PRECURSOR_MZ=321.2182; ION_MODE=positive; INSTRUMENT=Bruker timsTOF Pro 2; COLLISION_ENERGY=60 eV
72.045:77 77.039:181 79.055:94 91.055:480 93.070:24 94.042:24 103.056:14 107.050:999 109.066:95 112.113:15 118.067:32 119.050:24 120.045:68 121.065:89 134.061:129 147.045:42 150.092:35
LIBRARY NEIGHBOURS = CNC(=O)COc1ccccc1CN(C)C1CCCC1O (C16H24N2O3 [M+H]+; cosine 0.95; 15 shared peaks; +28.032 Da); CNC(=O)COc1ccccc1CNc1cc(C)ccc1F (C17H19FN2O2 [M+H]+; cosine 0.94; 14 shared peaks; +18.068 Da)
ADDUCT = [M+H]+
FORMULA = C18H28N2O3
DIAGNOSTIC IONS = 91.055 = benzyl/tropylium; 77.039 = phenyl
SMILES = CCCC1(CO)CCN(Cc2ccccc2OCC(=O)NC)C1
NAME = 2-(2-{[3-(hydroxymethyl)-3-propylpyrrolidin-1-yl]methyl}phenoxy)-N-methylacetamide
